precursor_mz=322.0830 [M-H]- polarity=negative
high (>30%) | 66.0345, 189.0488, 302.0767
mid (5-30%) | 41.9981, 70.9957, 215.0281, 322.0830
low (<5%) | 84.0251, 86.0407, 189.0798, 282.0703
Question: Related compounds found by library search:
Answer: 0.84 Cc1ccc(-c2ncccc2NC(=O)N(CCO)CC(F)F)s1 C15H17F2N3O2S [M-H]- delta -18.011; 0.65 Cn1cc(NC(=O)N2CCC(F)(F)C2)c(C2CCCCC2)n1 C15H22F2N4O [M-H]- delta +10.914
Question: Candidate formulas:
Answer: C15H15F2N3OS (-0.4 ppm), C13H17F3NO3P (+1.4 ppm), C12H14ClN7O2 (+1.6 ppm), C8H19ClFN3O7 (+2.2 ppm); 31 CHNOPSFCl formulas within 5 ppm
Question: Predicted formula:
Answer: C15H15F2N3OS
Question: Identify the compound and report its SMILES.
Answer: Cc1csc(-c2ccc(NC(=O)N3CCC(F)(F)C3)cc2)n1
Question: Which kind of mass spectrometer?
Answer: Orbitrap ID-X
Question: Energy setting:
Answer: NCE 30%
